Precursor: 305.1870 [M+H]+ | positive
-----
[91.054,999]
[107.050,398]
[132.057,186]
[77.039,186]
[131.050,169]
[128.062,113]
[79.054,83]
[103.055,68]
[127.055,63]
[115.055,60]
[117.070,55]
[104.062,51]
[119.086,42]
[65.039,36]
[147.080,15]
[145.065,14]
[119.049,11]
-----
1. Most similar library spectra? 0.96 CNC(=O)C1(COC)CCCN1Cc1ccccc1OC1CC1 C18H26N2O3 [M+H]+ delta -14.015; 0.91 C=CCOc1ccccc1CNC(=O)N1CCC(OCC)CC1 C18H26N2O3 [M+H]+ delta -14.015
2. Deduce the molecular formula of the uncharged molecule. C17H24N2O3
3. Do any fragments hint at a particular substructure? 91.054 = benzyl/tropylium, 77.039 = phenyl
4. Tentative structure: NC(=O)CC1(O)CCCN(Cc2ccccc2OC2CC2)C1
5. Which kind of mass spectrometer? Bruker timsTOF Pro 2
6. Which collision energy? 60 eV
7. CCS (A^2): 168.2
